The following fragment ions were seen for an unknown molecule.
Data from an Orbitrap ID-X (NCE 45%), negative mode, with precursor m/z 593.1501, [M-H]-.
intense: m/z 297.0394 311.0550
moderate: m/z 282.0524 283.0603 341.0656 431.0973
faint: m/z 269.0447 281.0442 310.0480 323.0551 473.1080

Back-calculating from [M-H]-, 593.1501 + 1.0073 yields a neutral mass of 594.1574 Da.
Got 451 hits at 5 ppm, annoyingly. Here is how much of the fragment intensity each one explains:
C23H28FN8O6PS -0.1 ppm, 100%
C30H34ClF2O4PS +0.3 ppm, 100%
C30H20F2N8O4 -0.3 ppm, 100%
C27H30O15 -1.8 ppm, 100%
Coverage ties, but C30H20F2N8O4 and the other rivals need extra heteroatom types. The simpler C27H30O15 is right (-1.8 ppm; RDBE 13).
The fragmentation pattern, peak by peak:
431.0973 C21H19O10-, loss of an anhydrohexose (C6H10O5)
341.0656 C18H13O7-, loss of C9H16O8
311.0550 C17H11O6-, loss of C10H18O9
297.0394 C16H9O6-, loss of C11H20O9
283.0603 C16H11O5-, loss of C11H18O10
282.0524 C16H10O5-, loss of C11H19O10
269.0447 C15H9O5-, loss of C12H20O10
Biosynthesis-based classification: Shikimates and Phenylpropanoids; Flavonoids; Flavones
Known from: Plagiomnium cuspidatum, Hordeum vulgare, Bryonia dioica, among others
The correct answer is Saponarin, C27H30O15, SMILES c1(-c2ccc(O)cc2)cc(=O)c2c(O)c(C3OC(CO)C(O)C(O)C3O)c(OC3OC(CO)C(O)C(O)C3O)cc2o1.
